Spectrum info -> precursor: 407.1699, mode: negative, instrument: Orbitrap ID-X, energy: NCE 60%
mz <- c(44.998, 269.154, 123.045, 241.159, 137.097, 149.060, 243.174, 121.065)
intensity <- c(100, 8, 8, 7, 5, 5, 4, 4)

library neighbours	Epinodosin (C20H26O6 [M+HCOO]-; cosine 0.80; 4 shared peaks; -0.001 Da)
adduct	[M+HCOO]-
formula	C20H26O6
precursor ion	C21H27O8-
fragments	269.154 C18H21O2-, 241.159 C17H21O-, 137.097 C9H13O-, 123.045 C7H7O2-, 44.998 CHO2-
class	Lipids and lipid-like molecules / Prenol lipids
groups	lactone, ketone, alcohol
smiles	C=C1C(=O)C23C(=O)OC4CCC(C)(C)C5C(O)OCC45C2CCC1C3O
name	Enmein, 13-deoxy-19-hydroxy-, (19R)-
